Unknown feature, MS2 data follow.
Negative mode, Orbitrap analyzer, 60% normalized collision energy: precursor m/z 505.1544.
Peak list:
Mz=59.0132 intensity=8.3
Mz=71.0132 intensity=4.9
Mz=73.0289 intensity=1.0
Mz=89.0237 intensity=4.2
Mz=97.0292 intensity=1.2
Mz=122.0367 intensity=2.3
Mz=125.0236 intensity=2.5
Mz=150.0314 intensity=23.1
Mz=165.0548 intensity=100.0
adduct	[M+HCOO]-
neutral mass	460.1581
precursor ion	C21H29O14-
fragments	165.0548 C9H9O3-, 150.0314 C8H6O3-, 89.0237 C3H5O3-, 71.0132 C3H3O2-, 59.0132 C2H3O2-
diagnostic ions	59.0132 = acetate or sugar cross-ring ion
formula	C20H28O12
rdbe	7
class	Organooxygen compounds
np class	Polyketides; Phloroglucinols
groups	ketone; alcohol; methoxy; glycoside; benzene ring
smiles	COc1ccc(C(C)=O)c(OC2OC(COC3OCC(O)(CO)C3O)C(O)C(O)C2O)c1
name	Apiopaeonoside
